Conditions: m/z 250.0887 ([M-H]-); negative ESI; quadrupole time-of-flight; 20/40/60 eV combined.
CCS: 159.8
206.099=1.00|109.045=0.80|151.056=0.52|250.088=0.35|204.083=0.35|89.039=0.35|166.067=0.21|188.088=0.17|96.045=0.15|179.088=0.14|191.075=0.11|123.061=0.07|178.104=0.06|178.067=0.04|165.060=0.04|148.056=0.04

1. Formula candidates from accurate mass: C13H14FNO3 (+0.8 ppm), C10H19Cl2N3 (+1.5 ppm), C8H14F5NO2 (+6.0 ppm), C6H11F2N7O2 (+7.0 ppm); 16 CHNOPSFCl formulas within 10 ppm
2. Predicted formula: C13H14FNO3
3. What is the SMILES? Cc1ccc(C(=O)N(CC(=O)O)C2CC2)cc1F
